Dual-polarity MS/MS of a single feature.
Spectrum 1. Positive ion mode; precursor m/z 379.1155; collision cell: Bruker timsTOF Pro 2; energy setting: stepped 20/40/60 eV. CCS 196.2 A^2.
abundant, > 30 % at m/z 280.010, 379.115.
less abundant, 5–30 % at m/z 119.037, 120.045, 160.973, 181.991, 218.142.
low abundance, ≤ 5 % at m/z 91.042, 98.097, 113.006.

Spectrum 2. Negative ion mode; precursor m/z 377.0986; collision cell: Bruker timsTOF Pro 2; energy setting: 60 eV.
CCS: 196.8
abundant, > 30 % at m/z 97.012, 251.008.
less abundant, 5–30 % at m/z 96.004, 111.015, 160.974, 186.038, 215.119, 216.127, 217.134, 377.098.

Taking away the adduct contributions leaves 378.1082 from 379.1155 as [M+H]+; 378.1059 from 377.0986 as [M-H]-.
- Formula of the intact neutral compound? C18H22N2O3S2
- What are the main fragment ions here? from the [M+H]+ precursor, 280.010 C12H10NO3S2+, 218.142 C13H18N2O+, 181.991 C7H4NO3S+, 120.045 C7H6NO+, 119.037 C7H5NO+
- Tentative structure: Cc1ccc(S(=O)(=O)Nc2ccc(C(=O)N3CCC(C)CC3)cc2)s1
